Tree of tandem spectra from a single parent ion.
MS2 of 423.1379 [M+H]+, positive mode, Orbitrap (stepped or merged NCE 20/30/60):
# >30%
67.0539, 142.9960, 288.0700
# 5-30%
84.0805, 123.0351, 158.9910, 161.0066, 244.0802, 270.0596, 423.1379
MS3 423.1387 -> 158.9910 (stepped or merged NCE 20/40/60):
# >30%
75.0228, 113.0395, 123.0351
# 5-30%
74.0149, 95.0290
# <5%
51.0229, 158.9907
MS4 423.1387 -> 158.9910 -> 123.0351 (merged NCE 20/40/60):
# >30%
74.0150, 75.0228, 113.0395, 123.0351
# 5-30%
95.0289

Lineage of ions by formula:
C20H24FN2O5S+ -(C14H20N2O3)-> C6H4FO2S+
Q: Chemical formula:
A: C20H23FN2O5S
Q: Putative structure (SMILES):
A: COc1cccc(NC(=O)N2CCC(S(=O)(=O)c3ccc(F)cc3)CC2)c1OC
